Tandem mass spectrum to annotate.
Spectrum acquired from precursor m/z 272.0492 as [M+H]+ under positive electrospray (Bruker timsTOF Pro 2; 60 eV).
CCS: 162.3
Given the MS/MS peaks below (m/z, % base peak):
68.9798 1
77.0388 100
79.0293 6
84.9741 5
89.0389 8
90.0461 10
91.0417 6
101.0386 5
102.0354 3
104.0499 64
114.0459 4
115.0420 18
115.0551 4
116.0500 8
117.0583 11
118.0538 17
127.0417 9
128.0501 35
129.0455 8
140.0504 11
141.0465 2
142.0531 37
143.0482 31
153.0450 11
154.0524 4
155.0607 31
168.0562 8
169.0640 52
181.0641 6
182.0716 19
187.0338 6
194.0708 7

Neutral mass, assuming [M+H]+: 272.0492 - 1.0073 = 271.0419 Da.
33 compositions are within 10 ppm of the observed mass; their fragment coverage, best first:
C13H9N3O2S +1.4 ppm, 100%
C11H14NO3PS -4.7 ppm, 98%
C6H12ClFN5O2P +6.7 ppm, 97%
C10H10FN3O3S -2.8 ppm, 96%
Tied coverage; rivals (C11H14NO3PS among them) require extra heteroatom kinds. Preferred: C13H9N3O2S, +1.4 ppm, RDBE 11.
Candidate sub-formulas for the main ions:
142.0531 C9H6N2+, loss of C4H4NO2S
128.0501 C9H6N+, loss of C4H4N2O2S
127.0417 C9H5N+, loss of C4H5N2O2S
77.0388 C6H5+, loss of C7H5N3O2S; phenyl
Structure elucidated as O=C(O)c1csc(-c2cnn(-c3ccccc3)c2)n1; its formula is C13H9N3O2S.
